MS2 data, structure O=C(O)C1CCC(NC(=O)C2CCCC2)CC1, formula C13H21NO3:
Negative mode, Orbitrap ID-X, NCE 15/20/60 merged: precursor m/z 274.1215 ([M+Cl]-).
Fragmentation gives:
112.076|7%,
142.087|3%,
194.154|12%,
238.144|100%,
274.121|28%
